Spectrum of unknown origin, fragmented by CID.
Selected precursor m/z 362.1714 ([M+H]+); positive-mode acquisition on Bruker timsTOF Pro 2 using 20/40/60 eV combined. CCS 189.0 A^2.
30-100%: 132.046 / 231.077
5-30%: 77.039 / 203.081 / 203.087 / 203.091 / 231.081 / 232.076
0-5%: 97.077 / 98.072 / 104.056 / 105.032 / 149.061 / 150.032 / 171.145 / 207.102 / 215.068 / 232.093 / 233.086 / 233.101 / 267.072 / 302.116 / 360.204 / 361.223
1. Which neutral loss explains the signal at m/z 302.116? C3H8O
2. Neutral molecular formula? C18H23N3O5
3. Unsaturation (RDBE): 9
4. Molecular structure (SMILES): CCn1c(=O)c2ccccc2n(CC(=O)NCCC(=O)OC(C)C)c1=O
